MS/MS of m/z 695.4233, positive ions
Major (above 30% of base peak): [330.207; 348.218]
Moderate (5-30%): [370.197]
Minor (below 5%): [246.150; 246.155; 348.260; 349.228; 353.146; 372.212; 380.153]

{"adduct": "[2M+H]+", "formula": "C20H29NO4", "precursor_ion": "C40H59N2O8+", "fragments": "348.218 C20H30NO4+, 330.207 C20H28NO3+", "smiles": "CC(C)c1ccc(OCC(=O)N2CCCC2C2COCCC2O)cc1", "name": "1-[2-(4-hydroxyoxan-3-yl)pyrrolidin-1-yl]-2-[4-(propan-2-yl)phenoxy]ethan-1-one", "instrument": "Bruker timsTOF Pro 2", "collision_energy": "40 eV", "ccs": "263.6"}
